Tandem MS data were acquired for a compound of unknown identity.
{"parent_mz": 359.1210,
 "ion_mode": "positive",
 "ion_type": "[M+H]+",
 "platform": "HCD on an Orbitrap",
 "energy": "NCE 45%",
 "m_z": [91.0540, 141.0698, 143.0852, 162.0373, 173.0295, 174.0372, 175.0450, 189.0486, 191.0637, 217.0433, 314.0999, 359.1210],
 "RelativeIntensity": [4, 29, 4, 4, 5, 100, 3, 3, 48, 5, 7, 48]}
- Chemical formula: C22H18N2OS
- Assigned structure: O=C(Cc1cccc2ccccc12)NCc1cncc(-c2ccsc2)c1
